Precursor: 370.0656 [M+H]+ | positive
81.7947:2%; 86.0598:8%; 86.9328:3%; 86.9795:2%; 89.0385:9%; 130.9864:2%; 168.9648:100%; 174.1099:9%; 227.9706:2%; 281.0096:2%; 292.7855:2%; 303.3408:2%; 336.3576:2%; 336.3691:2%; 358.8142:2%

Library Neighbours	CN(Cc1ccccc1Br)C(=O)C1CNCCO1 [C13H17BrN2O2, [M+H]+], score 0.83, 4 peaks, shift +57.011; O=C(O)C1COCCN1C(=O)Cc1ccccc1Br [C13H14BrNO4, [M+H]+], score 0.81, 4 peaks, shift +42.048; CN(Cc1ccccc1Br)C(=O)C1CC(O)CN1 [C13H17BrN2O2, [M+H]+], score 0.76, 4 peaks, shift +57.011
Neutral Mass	369.0576
Formula	C16H20BrNO4
Fragments	168.9648 C7H6Br+; 89.0385 C7H5+; 86.0598 C4H8NO+
Groups	carboxylic acid, amide, benzene ring, aryl bromide
Name	3-[2-(4-bromophenyl)-N-(oxan-4-yl)acetamido]propanoic acid
Smiles	O=C(O)CCN(C(=O)Cc1ccc(Br)cc1)C1CCOCC1
Instrument	Bruker timsTOF Pro 2
Collision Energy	60 eV
Ccs	177.5
